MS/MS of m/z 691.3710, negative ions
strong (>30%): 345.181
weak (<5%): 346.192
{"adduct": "[2M-H]-", "formula": "C19H26N2O4", "fragments": "345.181 C19H25N2O4-", "instrument": "Bruker timsTOF Pro 2", "collision_energy": "20 eV", "ccs": "261.3"}
